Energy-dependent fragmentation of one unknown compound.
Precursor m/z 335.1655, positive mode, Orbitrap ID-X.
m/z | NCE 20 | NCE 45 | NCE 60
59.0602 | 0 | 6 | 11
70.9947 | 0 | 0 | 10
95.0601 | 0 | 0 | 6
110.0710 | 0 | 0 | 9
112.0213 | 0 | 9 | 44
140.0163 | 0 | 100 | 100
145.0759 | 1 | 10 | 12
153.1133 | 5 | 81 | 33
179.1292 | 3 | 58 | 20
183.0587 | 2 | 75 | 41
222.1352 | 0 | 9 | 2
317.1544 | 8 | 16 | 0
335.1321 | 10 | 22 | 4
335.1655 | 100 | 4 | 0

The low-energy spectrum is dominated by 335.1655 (C15H23N6OS+), the high-energy spectrum by 140.0163 (C6H6NOS+).
Q: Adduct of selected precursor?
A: [M+H]+
Q: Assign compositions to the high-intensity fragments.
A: 317.1544 C15H21N6S+, 183.0587 C8H11N2OS+, 179.1292 C9H15N4+, 153.1133 C7H13N4+, 140.0163 C6H6NOS+, 112.0213 C5H6NS+, 59.0602 C2H7N2+
Q: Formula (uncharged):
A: C15H22N6OS
Q: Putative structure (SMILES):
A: CCNc1cc(NCCNC(=O)c2sc(C)nc2C)nc(C)n1
